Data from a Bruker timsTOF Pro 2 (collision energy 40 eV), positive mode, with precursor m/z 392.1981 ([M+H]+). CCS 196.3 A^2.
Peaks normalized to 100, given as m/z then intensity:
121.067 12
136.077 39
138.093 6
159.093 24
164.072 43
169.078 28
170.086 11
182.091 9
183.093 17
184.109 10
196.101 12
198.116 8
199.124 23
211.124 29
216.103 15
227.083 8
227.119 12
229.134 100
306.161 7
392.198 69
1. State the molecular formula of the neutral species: C23H25N3O3
2. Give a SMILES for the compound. N(C(=O)C1CCOC1c1ccnn1-c1ccccc1C)c1ccc(C)c(O)c1C
